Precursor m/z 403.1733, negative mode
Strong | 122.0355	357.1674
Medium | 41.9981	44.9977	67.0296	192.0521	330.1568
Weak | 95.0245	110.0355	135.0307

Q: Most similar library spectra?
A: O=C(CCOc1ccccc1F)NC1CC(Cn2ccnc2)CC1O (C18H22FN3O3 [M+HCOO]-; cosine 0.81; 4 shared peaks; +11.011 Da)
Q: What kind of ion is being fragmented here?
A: [M+HCOO]-
Q: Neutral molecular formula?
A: C17H22N6O3
Q: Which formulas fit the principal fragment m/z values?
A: 357.1674 C17H21N6O3-, 330.1568 C16H20N5O3-, 192.0521 C7H6N5O2-, 67.0296 C3H3N2-, 41.9981 CNO-
Q: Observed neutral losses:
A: CH2O2 (formic acid from the adduct) to 357.1674
Q: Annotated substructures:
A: amide, lactam, pyrazole
Q: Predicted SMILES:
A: O=C(Cn1ncn2nccc2c1=O)NC1CC(=O)N(C2CCCCC2)C1
Q: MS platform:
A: Orbitrap ID-X
Q: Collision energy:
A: merged NCE 15/20/60
